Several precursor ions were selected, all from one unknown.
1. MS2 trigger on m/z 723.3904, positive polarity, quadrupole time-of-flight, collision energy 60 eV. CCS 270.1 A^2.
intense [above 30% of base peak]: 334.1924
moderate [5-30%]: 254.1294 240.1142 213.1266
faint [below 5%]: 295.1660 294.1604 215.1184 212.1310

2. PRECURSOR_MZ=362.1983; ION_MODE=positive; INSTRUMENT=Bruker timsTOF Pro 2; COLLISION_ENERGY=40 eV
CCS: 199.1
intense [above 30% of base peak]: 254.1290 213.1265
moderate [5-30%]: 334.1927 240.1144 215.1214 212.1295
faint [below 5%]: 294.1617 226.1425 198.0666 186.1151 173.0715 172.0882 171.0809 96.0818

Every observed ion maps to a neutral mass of 361.1916 from 723.3904 as [2M+H]+, 361.1910 from 362.1983 as [M+H]+.
FORMULA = C21H23N5O
FRAGMENTS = from the [2M+H]+ precursor, 334.1924 C21H24N3O+; 254.1294 C15H16N3O+; 240.1142 C14H14N3O+
SMILES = C#CCCC1(CCC(=O)Nc2ccc(-c3ncc4n3CCCC4)cc2)N=N1
